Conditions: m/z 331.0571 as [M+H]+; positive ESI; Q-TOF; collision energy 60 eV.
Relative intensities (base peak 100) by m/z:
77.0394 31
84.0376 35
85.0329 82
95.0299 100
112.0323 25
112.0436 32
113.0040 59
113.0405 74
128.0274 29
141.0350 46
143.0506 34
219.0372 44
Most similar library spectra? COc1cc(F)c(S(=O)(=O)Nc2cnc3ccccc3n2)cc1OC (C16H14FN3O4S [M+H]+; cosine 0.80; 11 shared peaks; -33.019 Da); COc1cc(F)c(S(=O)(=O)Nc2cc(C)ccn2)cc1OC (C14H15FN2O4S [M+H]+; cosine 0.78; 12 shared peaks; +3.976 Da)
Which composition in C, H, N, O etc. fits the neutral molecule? C13H12F2N2O4S
Assigned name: 2-fluoro-N-(5-fluoropyridin-2-yl)-4,5-dimethoxybenzene-1-sulfonamide
Structure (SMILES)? COc1cc(S(=O)(=O)Nc2ccc(F)cn2)c(F)cc1OC
